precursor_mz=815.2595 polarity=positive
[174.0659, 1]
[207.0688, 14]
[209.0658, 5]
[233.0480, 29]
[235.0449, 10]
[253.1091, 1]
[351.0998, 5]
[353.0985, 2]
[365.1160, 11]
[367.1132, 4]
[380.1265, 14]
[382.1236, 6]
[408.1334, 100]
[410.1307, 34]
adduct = [2M+H]+
formula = C20H18ClN7O
fragments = 408.1334 C20H19ClN7O+; 233.0480 C12H10ClN2O+; 207.0688 C11H12ClN2+
rdbe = 15
smiles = CCc1c(C(=O)Nc2cccc(-c3nnnn3C)c2)cnn1-c1cccc(Cl)c1
name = 1-(3-chlorophenyl)-5-ethyl-N-[3-(1-methyl-1H-1,2,3,4-tetrazol-5-yl)phenyl]-1H-pyrazole-4-carboxamide
instrument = Bruker timsTOF Pro 2
collision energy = 20/40/60 eV combined
ccs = 284.3
